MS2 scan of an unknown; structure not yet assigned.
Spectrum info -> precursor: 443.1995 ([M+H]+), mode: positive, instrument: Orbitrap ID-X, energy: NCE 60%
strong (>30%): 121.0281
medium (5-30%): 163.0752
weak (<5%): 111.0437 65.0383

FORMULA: C22H24F2N6O2
SMILES: CC(C)Oc1ccc(C(=O)N2CCN(Cc3nnnn3-c3ccc(F)c(F)c3)CC2)cc1
